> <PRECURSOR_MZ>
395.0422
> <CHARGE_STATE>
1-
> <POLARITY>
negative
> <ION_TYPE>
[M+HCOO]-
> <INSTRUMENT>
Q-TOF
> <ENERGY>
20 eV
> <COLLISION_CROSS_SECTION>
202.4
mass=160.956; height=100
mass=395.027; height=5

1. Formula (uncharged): C14H12Cl2N6O
2. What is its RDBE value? 11
3. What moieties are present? benzene ring, pyrrolidine, aryl chloride
4. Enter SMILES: N1(c2ccc3nnnn3n2)CCC(Oc2ccc(Cl)c(Cl)c2)C1
5. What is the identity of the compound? 3-(3,4-dichlorophenoxy)-1-{[1,2,3,4]tetrazolo[1,5-b]pyridazin-6-yl}pyrrolidine
